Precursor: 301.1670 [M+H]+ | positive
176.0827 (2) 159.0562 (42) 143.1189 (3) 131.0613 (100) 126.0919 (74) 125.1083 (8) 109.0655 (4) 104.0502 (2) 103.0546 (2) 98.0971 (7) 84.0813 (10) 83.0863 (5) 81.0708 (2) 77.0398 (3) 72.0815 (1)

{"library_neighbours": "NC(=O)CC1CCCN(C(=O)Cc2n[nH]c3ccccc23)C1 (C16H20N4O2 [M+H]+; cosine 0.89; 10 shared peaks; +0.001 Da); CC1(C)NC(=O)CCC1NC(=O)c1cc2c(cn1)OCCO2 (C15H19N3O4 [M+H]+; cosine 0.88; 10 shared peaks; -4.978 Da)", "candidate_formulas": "C10H26Cl2N6 (+0.4 ppm), C9H20N10S (+1.4 ppm), C16H20N4O2 (+3.7 ppm), C8H25ClN8S (-4.7 ppm), C9H17FN10O (+8.8 ppm); 25 CHNOPSFCl formulas within 10 ppm", "formula": "C16H20N4O2", "precursor_ion": "C16H21N4O2+", "fragments": "159.0562 C9H7N2O+; 131.0613 C8H7N2+; 126.0919 C7H12NO+; 125.1083 C7H13N2+; 84.0813 C5H10N+", "diagnostic_ions": "84.0813 = tetrahydropyridinium (piperidine type), 77.0398 = phenyl", "name": "N-(2,2-dimethyl-6-oxopiperidin-3-yl)-2-(1H-indazol-6-yl)acetamide", "smiles": "O=C1CCC(NC(=O)Cc2ccc3cn[nH]c3c2)C(C)(C)N1", "instrument": "Bruker timsTOF Pro 2", "collision_energy": "40 eV"}
